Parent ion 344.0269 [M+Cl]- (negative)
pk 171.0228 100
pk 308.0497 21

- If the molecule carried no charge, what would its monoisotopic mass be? 309.0583
- Which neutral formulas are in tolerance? C8H13ClFN7OS (0.0 ppm), C13H12FN3O3S (-2.7 ppm), C8H15N5O4S2 (+3.1 ppm); 31 CHNOPSFCl formulas within 5 ppm
- Formula: C13H12FN3O3S
- Exercise: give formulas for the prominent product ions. 308.0497 C13H11FN3O3S-
- Is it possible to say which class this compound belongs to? Benzene and substituted derivatives / Benzenesulfonamides
- What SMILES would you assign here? NS(=O)(=O)c1ccc(NC(=O)Nc2ccc(F)cc2)cc1
- MS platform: Orbitrap ID-X
- Which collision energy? NCE 20
